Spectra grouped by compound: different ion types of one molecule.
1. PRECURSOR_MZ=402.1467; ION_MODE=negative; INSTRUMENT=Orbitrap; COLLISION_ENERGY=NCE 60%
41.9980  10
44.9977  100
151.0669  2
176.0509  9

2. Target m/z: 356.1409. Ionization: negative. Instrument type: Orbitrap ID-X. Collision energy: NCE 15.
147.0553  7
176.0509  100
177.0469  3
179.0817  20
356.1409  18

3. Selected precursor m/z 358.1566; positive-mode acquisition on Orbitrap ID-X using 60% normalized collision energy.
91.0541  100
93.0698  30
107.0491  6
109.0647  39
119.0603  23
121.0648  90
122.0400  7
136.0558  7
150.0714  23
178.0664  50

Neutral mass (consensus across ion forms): 357.1485 from 402.1467 as [M+HCOO]-; 357.1482 from 356.1409 as [M-H]-; 357.1493 from 358.1566 as [M+H]+
Candidate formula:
C19H20FN3O3
Base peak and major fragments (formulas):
from the [M+H]+ precursor, 178.0664 C10H9FNO+, 121.0648 C8H9O+, 109.0647 C7H9O+, 93.0698 C7H9+, 91.0541 C7H7+
Can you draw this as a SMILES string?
COc1ccccc1CNC(=O)NC1CC(=O)N(c2cccc(F)c2)C1
